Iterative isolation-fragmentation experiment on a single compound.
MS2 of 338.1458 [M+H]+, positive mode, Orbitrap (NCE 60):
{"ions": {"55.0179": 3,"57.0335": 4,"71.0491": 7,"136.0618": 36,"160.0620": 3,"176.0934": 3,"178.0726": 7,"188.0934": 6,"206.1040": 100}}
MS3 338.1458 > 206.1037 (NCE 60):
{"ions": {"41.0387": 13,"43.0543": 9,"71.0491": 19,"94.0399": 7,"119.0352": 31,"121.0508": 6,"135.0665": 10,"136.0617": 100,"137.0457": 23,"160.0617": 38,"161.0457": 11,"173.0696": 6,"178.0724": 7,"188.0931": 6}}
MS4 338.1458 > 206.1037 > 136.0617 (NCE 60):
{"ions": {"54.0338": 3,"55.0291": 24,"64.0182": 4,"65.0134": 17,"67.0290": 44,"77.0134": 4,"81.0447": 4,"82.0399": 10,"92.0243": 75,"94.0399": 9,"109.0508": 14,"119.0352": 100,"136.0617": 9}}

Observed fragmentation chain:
C14H20N5O5+ -(C5H8O4)-> C9H12N5O+ -(C4H6O)-> C5H6N5+
Question: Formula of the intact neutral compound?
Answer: C14H19N5O5
Question: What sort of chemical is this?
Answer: Purine nucleosides
Question: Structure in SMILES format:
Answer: OCC1OC(n2cnc3c(NC4CCOC4)ncnc32)C(O)C1O
Question: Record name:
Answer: Tecadenoson
